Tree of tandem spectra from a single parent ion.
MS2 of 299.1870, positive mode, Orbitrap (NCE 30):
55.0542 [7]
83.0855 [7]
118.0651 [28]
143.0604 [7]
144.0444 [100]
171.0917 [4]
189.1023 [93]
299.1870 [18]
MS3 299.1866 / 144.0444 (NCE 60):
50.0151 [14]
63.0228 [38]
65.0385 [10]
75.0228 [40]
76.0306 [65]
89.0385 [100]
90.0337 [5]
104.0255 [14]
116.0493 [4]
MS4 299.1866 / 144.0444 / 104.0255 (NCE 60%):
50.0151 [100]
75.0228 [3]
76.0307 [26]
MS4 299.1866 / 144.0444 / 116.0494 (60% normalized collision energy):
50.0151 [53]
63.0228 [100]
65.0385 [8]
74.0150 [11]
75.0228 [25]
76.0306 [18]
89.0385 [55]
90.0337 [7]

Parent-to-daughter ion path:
C17H23N4O+, minus C8H17N3 gives C9H6NO+, minus C2H2N gives C7H4O+
C17H23N4O+, minus C8H17N3 gives C9H6NO+, minus CO gives C8H6N+
1. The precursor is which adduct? [M+H]+
2. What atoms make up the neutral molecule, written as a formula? C17H22N4O
3. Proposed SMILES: c1cnnn1-c1ccc(C(=O)N(CC)C2CCCCC2)cc1
